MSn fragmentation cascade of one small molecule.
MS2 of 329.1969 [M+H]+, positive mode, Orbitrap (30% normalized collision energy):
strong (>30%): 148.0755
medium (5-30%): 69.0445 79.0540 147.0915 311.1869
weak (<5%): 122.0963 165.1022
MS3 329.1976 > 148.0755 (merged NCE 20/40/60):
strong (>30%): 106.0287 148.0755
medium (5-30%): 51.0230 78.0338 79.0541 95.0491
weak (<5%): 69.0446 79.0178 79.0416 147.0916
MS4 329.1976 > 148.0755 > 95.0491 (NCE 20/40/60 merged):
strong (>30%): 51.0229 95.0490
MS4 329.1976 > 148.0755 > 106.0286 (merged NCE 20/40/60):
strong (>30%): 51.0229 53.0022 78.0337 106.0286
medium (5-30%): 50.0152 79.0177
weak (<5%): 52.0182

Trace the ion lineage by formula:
C18H25N4O2+ -(C9H15N3O)-> C9H10NO+ -(C3H3N)-> C6H7O+
C18H25N4O2+ -(C9H15N3O)-> C9H10NO+ -(C3H6)-> C6H4NO+
Question: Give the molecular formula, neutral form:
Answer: C18H24N4O2
Question: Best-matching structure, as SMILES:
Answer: O=C(NC1CC(Cn2cccn2)CC1O)c1cc2n(c1)CCCC2
